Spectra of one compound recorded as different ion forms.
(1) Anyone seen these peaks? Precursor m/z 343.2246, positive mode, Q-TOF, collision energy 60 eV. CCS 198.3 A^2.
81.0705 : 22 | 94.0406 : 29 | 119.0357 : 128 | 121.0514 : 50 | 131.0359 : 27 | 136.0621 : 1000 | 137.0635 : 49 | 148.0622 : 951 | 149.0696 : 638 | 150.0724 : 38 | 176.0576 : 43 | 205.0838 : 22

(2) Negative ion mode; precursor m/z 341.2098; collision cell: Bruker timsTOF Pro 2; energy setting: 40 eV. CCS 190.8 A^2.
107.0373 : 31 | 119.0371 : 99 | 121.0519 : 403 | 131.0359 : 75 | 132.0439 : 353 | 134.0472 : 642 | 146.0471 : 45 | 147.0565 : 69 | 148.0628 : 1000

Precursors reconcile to 342.2173 from 343.2246 as [M+H]+, 342.2171 from 341.2098 as [M-H]-.
{"formula": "C18H26N6O", "fragments": "from the [M+H]+ precursor, 176.0576 C7H6N5O+, 148.0622 C6H6N5+, 136.0621 C5H6N5+, 121.0514 C5H5N4+, 119.0357 C5H3N4+", "name": "2-(6-amino-9H-purin-9-yl)-N-{2-[(1S,2S,5S)-6,6-dimethylbicyclo[3.1.1]heptan-2-yl]ethyl}acetamide", "smiles": "CC1(C)C2CCC(CCNC(=O)Cn3cnc4c(N)ncnc43)C1C2"}
